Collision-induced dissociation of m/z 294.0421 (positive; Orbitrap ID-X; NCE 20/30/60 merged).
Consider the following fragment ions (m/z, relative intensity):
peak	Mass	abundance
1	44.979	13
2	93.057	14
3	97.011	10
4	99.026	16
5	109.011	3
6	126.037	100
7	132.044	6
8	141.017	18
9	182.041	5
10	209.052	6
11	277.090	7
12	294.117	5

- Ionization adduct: [M+H-H2O]+
- Which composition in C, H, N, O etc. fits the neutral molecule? C14H14FNO2S2
- Structural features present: amide; alcohol; thioether; benzene ring; thiophene; aryl fluoride
- Propose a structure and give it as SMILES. c1cc(SCC(=O)NCC(O)c2ccsc2)ccc1F
